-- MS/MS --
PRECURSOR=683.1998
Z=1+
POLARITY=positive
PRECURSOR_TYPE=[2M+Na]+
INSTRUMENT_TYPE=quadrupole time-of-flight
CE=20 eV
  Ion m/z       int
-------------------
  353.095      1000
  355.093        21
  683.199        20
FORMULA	C14H19FN2O4S
